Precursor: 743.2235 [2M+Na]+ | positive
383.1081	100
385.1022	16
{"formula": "C15H24N2O4S2", "instrument": "Bruker timsTOF Pro 2", "collision_energy": "40 eV", "ccs": "264.8"}
